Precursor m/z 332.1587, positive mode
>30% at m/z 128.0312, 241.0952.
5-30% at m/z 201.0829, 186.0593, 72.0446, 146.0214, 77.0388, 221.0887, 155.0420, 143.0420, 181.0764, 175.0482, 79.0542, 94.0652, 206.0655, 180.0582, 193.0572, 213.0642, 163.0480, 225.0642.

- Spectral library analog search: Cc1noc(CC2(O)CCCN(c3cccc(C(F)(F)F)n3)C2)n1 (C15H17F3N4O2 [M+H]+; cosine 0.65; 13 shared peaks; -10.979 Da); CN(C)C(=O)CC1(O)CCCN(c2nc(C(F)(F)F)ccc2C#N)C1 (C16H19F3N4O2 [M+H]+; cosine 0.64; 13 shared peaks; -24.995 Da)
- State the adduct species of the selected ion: [M+H]+
- Formulas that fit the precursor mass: C15H20F3N3O2 (+2.0 ppm), C12H22ClN7O2 (-2.8 ppm), C14H25ClF3NO2 (-3.5 ppm), C10H18F5N7 (-8.9 ppm); 43 CHNOPSFCl formulas within 10 ppm
- State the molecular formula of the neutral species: C15H20F3N3O2
- Which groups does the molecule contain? amide, alcohol, pyridine, piperidine, trifluoromethyl
- Propose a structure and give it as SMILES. CN(C)C(=O)CC1(O)CCCN(c2ncccc2C(F)(F)F)C1
- Which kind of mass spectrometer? Bruker timsTOF Pro 2
- Collision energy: 60 eV
- CCS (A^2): 165.6
